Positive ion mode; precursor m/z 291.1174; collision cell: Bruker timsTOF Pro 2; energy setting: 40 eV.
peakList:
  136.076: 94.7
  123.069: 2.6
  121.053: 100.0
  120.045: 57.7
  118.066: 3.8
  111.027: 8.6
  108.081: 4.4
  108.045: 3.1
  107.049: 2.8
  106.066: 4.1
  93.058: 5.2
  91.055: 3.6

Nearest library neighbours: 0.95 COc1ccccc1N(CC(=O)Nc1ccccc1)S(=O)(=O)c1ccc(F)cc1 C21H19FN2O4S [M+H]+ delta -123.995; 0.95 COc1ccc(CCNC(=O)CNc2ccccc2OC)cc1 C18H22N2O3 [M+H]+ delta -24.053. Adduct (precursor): [M+H]+. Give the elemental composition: C15H18N2O2S. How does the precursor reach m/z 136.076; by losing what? C7H9NOS. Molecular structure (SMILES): COc1ccccc1NCC(=O)NCCc1cccs1.
